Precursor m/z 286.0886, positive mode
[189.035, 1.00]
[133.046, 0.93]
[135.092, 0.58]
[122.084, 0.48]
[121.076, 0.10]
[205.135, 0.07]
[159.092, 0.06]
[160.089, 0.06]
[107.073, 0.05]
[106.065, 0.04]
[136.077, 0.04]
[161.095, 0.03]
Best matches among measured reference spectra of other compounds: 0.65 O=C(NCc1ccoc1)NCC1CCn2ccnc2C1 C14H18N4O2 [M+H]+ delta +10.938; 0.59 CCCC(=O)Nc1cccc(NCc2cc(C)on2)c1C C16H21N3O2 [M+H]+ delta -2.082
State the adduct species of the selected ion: [M+H-H2O]+
Possible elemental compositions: C16H14FNO4 (+4.0 ppm), C11H15ClFN5O2 (+6.8 ppm), C7H13F4N7S (+9.8 ppm); 47 CHNOPSFCl formulas within 10 ppm
Which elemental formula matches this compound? C16H14FNO4
Which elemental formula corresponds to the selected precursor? C16H13FNO3+
Which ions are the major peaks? 189.035 C11H6FO2+; 133.046 C9H6F+
SMILES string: O=C(NCC1(C(=O)O)CC1)c1ccc(-c2ccc(F)cc2)o1
Instrument: Bruker timsTOF Pro 2
CE: 40 eV
CCS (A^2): 165.8
